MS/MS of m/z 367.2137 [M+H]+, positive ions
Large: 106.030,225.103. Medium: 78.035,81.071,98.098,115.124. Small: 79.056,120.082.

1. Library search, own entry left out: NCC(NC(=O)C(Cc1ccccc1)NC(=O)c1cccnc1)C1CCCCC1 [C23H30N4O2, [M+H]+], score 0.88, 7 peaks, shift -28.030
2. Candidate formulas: C18H35FO2S2 (+0.5 ppm), C21H26N4O2 (+2.3 ppm), C13H30N6O4S (+4.1 ppm); 40 CHNOPSFCl formulas within 10 ppm
3. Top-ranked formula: C21H26N4O2
4. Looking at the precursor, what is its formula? C21H27N4O2+
5. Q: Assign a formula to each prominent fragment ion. 225.103 C14H13N2O+; 106.030 C6H4NO+; 98.098 C6H12N+
6. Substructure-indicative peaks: 120.082 = phenylalanine immonium
7. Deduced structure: NC1CCC(NC(=O)C(Cc2ccccc2)NC(=O)c2cccnc2)CC1
8. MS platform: Bruker timsTOF Pro 2
9. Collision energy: 40 eV
10. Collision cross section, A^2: 194.6
